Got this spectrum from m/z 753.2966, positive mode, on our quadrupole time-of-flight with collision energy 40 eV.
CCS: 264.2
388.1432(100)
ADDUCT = [2M+Na]+
FORMULA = C21H20FN3O2
